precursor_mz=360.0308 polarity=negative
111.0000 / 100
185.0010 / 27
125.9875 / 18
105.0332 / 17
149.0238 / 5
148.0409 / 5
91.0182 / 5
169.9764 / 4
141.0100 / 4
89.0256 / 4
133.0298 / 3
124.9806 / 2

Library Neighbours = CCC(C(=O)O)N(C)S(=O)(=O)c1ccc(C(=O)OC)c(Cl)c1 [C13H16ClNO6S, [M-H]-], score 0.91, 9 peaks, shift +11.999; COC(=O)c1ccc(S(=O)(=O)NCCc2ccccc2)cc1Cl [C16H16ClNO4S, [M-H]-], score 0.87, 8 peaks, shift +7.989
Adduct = [M-H]-
Formula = C14H16ClNO6S
Smiles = O=S(=O)(c1ccc(C(=O)OC)c(Cl)c1)N1CCCC1(C)C(=O)O
Name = 1-[3-chloro-4-(methoxycarbonyl)benzenesulfonyl]-2-methylpyrrolidine-2-carboxylic acid
Instrument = Bruker timsTOF Pro 2
Collision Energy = 60 eV
Ccs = 176.6
